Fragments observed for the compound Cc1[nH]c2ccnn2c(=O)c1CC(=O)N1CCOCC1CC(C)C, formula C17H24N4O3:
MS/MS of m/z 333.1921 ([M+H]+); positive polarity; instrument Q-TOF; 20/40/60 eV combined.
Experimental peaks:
mass:
77.0387 79.0547 106.0655 108.0562 134.0605 144.1387 162.0666 190.0615 333.1923
rel_int:
4 4 5 2 12 26 100 40 5
